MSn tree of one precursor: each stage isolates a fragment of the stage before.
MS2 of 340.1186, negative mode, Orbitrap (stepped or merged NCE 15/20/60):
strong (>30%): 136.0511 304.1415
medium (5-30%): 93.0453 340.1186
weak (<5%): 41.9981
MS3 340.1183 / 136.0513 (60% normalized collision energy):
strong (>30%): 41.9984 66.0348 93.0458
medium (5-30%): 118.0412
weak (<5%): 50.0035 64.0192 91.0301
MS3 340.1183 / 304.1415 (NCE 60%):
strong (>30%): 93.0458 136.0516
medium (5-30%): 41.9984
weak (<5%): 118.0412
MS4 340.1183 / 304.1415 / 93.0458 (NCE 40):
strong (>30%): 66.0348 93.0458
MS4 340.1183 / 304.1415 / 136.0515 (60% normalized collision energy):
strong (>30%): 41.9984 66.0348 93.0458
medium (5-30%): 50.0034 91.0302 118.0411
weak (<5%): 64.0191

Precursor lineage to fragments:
C14H19ClN5O3-, minus C8H13ClN2O2 gives C6H6N3O-
C14H19ClN5O3-, minus ClH gives C14H18N5O3-, minus C9H13N3O3 gives C5H5N2-
C14H19ClN5O3-, minus ClH gives C14H18N5O3-, minus C8H12N2O2 gives C6H6N3O-
Question: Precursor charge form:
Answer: [M+Cl]-
Question: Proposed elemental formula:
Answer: C14H19N5O3
Question: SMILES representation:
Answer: NC(=O)c1ccc(NC(=O)NC2CCN(C(=O)CC)C2)cn1
